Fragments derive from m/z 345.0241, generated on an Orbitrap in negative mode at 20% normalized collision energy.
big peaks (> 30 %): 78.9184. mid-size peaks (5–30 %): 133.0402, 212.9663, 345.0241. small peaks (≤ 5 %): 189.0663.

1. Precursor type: [M-H]-
2. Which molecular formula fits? C16H15BrN2O2
3. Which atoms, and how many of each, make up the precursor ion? C16H14BrN2O2-
4. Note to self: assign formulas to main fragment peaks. 212.9663 C7H6BrN2O-, 189.0663 C10H9N2O2-, 133.0402 C7H5N2O-, 78.9184 Br-
5. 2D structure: O=C(CCc1ccccc1)NNC(=O)c1ccccc1Br
6. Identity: 2-bromo-N'-(3-phenylpropanoyl)benzohydrazide
